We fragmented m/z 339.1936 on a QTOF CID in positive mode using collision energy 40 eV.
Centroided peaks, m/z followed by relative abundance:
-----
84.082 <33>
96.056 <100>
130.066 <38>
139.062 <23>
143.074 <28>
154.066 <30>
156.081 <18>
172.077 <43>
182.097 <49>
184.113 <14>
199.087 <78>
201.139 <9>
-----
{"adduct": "[M+H]+", "candidate_formulas": "C18H22N6O (+2.4 ppm), C10H23F5N6O (+2.9 ppm), C11H27N6O4P (+9.4 ppm); 35 CHNOPSFCl formulas within 10 ppm", "formula": "C18H22N6O", "fragments": "199.087 C12H11N2O+, 182.097 C13H12N+, 96.056 C4H6N3+", "groups": "urea; benzene ring; indole; piperidine", "smiles": "Cn1cnc(CNC(=O)N2CCC(c3c[nH]c4ccccc34)CC2)n1"}
